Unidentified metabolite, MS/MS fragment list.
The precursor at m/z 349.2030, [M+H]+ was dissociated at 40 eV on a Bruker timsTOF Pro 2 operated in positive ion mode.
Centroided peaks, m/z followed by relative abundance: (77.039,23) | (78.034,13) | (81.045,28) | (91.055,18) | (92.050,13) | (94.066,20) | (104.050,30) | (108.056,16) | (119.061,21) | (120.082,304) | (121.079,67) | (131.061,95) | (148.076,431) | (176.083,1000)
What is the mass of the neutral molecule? 348.1950
Proposed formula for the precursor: C21H25N4O+
Which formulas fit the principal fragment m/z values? 176.083 C9H10N3O+, 131.061 C8H7N2+, 104.050 C7H6N+
Any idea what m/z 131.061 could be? C8H7N2+
Neutral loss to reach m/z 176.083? C12H15N
Peaks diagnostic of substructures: 77.039 = phenyl
Write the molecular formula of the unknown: C21H24N4O
RDBE: 12
Moieties: amide; aniline nitrogen; benzene ring; pyrrolidine
Structure, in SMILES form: O=C(c1ccc(N2CCCC2)nn1)N1CC2(CCCC2)c2ccccc21
